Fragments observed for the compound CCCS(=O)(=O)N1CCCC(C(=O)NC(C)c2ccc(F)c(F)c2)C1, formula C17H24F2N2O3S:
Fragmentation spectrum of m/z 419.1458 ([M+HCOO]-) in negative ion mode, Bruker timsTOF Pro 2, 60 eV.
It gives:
[113.0210, 1.00] (C6H3F2-),[267.1318, 0.97] (C14H17F2N2O-),[198.0736, 0.53] (C10H10F2NO-),[153.1035, 0.29] (C8H13N2O-),[252.1075, 0.21],[63.9632, 0.11] (O2S-),[148.0446, 0.10] (C5H10NO2S-),[127.0871, 0.07] (C6H11N2O-),[190.0906, 0.05] (C8H16NO2S-),[107.0172, 0.05] (C3H7O2S-),[83.0508, 0.05] (C5H7O-),[84.0454, 0.05] (C4H6NO-),[182.0438, 0.03],[155.0670, 0.02],[122.0278, 0.02] (C3H8NO2S-),[190.0974, 0.02]
Ion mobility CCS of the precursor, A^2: 193.9
